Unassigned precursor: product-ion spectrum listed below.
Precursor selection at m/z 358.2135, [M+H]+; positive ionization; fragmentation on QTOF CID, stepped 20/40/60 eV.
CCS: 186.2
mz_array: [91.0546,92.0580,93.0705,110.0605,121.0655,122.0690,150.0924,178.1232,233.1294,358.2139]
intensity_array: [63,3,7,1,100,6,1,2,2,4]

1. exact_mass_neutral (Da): 357.2052
2. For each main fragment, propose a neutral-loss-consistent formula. 121.0655 C8H9O+; 93.0705 C7H9+; 91.0546 C7H7+
3. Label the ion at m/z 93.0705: C7H9+
4. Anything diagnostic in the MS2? 91.0546 = benzyl/tropylium
5. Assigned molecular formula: C20H27N3O3
6. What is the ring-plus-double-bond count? 9
7. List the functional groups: methoxy; urea; benzene ring
8. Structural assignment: CCc1noc(CC)c1CNC(=O)N(Cc1ccccc1OC)C1CC1
9. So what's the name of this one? 1-cyclopropyl-3-[(3,5-diethyl-1,2-oxazol-4-yl)methyl]-1-[(2-methoxyphenyl)methyl]urea
